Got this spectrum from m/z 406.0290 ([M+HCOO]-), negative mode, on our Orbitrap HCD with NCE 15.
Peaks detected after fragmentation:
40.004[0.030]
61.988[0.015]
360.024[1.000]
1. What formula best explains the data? C17H16BrNO3
2. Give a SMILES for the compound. O=C(NCC1(O)CCOc2ccccc21)c1cccc(Br)c1
